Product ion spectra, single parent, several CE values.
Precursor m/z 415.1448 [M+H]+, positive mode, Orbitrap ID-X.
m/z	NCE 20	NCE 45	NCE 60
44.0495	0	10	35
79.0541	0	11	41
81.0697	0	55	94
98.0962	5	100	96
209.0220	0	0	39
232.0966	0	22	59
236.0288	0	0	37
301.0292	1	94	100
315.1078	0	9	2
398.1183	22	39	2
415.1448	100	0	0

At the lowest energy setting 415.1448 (C17H21F6N2O3+) is the base peak; at the highest, 301.0292 (C11H7F6O3+) is.
FRAGMENTS: 398.1183 C17H18F6NO3+; 301.0292 C11H7F6O3+; 232.0966 C13H14NO3+; 98.0962 C6H12N+; 81.0697 C6H9+; 79.0541 C6H7+; 44.0495 C2H6N+
FORMULA: C17H20F6N2O3
SMILES: O=C(NCC1CCCCN1)c1cc(OCC(F)(F)F)ccc1OCC(F)(F)F
NAME: flecainide
